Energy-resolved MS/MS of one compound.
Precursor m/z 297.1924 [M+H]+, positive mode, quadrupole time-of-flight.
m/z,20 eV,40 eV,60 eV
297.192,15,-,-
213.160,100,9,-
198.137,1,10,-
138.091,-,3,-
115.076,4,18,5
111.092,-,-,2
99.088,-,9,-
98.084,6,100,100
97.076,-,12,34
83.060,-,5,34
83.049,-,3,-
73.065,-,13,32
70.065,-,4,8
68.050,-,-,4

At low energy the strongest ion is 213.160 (C11H21N2O2+), but at high energy 98.084 (C5H10N2+) outgrows it.
Question: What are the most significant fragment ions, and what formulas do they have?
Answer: 213.160 C11H21N2O2+, 198.137 C10H18N2O2+, 115.076 C6H11O2+, 98.084 C5H10N2+, 97.076 C5H9N2+, 83.060 C4H7N2+, 73.065 C4H9O+
Question: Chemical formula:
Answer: C14H24N4O3
Question: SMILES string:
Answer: COC(=O)CC(C)CN1CCN(C)C(c2nc(C)no2)C1
